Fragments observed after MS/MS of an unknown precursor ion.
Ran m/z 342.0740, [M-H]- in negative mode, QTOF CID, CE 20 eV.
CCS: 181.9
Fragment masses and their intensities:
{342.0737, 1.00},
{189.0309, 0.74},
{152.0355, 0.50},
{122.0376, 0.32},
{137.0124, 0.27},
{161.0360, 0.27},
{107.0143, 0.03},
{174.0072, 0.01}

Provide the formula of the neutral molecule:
C16H13N3O6
Identify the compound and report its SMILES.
[N+](=O)([O-])c1ccc(OC)cc1C(=O)Nc1ccc2c(c1)oc(=O)n2C
